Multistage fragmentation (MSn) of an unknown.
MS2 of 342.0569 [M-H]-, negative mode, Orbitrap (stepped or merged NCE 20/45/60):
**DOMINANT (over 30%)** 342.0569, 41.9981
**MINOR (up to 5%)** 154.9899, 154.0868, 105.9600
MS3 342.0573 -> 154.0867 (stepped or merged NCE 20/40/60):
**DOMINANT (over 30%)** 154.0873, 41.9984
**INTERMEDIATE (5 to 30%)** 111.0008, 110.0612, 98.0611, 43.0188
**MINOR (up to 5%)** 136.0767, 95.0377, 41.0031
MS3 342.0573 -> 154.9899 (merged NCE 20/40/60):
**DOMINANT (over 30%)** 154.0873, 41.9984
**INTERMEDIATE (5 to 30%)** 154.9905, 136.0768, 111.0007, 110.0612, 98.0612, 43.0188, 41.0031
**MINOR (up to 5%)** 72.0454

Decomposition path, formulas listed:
C15H17ClNO4S- -(C7H5ClO2S)-> C8H12NO2-
Q: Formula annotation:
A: C15H18ClNO4S
Q: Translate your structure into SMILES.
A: CC1(C(=O)NS(=O)(=O)Cc2cccc(Cl)c2)CC2CCC1O2
